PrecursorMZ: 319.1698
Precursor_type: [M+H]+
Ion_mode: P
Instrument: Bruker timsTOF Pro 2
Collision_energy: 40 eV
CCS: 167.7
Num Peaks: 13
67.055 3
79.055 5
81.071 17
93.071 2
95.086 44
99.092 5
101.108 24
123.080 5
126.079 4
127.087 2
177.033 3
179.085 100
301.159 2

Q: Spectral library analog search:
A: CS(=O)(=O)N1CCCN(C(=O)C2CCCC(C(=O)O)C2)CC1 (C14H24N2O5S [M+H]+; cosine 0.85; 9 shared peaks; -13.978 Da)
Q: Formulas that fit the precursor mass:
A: C14H26N2O4S (+3.8 ppm), C14H27ClN4S (-6.2 ppm), C20H21F3 (+9.4 ppm); 32 CHNOPSFCl formulas within 10 ppm
Q: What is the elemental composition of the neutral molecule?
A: C14H26N2O4S
Q: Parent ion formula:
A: C14H27N2O4S+
Q: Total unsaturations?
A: 3
Q: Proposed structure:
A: CS(=O)(=O)N1CCCN(C(=O)CC2CCCCC2O)CC1
